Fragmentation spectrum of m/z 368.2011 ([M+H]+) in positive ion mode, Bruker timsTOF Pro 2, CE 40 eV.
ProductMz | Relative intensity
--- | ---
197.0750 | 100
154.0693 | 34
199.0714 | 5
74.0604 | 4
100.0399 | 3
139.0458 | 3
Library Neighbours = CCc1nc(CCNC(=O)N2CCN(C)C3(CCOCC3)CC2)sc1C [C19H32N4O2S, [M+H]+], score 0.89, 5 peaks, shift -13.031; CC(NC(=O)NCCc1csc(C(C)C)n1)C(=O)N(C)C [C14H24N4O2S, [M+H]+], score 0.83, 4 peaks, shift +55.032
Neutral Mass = 367.1930
Formula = C18H29N3O3S
Groups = urea, thiazole
Smiles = CC(C)c1nc(CCNC(=O)N2CCOC3(CCOCC3)CC2)cs1
